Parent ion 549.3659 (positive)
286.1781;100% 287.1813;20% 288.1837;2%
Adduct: [2M+Na]+
Formula: C16H25NO2
Can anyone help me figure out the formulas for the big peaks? 286.1781 C16H25NNaO2+
Instrument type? Bruker timsTOF Pro 2
Which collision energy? stepped 20/40/60 eV
CCS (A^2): 243.2
